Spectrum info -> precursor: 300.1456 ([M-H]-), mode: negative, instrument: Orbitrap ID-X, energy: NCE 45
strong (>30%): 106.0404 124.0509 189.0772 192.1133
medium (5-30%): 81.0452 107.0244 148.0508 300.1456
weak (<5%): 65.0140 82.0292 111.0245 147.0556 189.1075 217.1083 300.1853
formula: C15H19N5O2
fragments: 192.1133 C10H14N3O-, 189.0772 C9H9N4O-, 148.0508 C7H6N3O-, 147.0556 C8H7N2O-, 124.0509 C5H6N3O-, 107.0244 C5H3N2O-, 106.0404 C5H4N3-, 81.0452 C4H5N2-
smiles: Cc1cc(=O)nc(-n2ncc(C(=O)NC3CCCC3)c2C)[nH]1
